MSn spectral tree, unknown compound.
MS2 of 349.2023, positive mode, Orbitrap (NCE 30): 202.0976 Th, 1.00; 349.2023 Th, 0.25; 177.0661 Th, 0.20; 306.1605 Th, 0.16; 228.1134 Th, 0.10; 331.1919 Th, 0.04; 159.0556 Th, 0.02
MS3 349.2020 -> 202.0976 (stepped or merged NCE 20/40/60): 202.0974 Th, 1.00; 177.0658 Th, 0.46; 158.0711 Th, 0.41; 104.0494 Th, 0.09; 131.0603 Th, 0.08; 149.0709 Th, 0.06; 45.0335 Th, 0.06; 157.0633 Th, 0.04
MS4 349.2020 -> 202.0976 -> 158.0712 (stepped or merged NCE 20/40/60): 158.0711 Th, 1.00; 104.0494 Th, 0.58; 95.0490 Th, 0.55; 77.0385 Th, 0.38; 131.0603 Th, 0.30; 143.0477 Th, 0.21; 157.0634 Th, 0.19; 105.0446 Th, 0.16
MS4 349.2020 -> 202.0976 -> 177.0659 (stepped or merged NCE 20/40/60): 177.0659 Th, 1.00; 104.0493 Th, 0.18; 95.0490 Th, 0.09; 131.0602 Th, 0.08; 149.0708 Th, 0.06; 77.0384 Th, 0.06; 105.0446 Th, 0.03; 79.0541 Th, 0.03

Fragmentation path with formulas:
C21H25N4O+ -(C10H13N)-> C11H12N3O+ -(C2H4O)-> C9H8N3+
Which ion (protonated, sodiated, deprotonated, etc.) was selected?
[M+H]+
MolecularFormula:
C21H24N4O
Molecular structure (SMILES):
Cc1ccn2cc(C(=O)N3CCN(c4cccc(C)c4C)CC3)nc2c1
